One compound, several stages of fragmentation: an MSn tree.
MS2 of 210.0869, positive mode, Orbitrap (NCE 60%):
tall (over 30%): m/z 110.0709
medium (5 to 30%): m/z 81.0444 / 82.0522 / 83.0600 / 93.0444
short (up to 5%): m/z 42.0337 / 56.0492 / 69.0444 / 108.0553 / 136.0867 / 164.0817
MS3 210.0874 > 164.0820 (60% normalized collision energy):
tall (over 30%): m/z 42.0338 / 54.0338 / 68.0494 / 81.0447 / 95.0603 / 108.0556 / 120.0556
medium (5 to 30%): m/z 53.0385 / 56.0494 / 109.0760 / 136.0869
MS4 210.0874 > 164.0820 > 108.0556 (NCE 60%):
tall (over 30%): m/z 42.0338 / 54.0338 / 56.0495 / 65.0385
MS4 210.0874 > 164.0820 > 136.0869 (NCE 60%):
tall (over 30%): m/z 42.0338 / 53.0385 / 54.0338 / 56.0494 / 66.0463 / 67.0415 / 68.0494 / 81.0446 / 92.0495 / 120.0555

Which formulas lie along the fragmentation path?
C9H12N3O3+ -(CH2O2)-> C8H10N3O+ -(C3H4O)-> C5H6N3+
C9H12N3O3+ -(CH2O2)-> C8H10N3O+ -(CO)-> C7H10N3+
{"adduct": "[M+H]+", "formula": "C9H11N3O3", "name": "1-(1-methyl-1H-pyrazol-3-yl)-5-oxopyrrolidine-3-carboxylic acid", "smiles": "Cn1ccc(N2CC(C(=O)O)CC2=O)n1"}
